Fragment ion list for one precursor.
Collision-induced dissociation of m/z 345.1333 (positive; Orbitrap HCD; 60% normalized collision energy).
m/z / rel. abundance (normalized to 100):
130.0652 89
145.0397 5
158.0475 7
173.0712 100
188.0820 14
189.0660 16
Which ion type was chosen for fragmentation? [M+H]+. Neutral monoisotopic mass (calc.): 344.1273. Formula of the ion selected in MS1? C20H17N4O2+. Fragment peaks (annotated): 188.0820 C10H10N3O+, 130.0652 C9H8N+. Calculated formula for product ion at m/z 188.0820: C10H10N3O+. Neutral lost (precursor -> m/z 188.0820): C10H7NO. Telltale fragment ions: 130.0652 = indolylmethyl (quinolinium). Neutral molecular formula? C20H16N4O2. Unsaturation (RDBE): 15. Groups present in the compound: benzene ring; indole. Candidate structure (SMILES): CCc1nc2cc(-c3noc(Cc4c[nH]c5ccccc45)n3)ccc2o1. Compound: 2-ETHYL-5-{5-[(1H-INDOL-3-YL)METHYL]-1,2,4-OXADIAZOL-3-YL}-1,3-BENZOXAZOLE.
